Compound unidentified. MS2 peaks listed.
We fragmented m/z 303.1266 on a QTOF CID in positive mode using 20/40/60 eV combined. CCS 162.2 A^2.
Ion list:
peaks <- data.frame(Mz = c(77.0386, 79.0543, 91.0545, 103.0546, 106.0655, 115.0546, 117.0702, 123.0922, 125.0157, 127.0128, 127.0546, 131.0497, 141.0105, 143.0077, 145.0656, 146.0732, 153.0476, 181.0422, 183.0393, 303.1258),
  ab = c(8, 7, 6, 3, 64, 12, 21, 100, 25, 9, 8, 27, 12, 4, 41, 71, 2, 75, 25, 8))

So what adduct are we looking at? [M+H]+
Formula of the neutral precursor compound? C17H19ClN2O
Canonical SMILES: C1(NCc2ncccc2C)CCCOc2c(Cl)cccc21
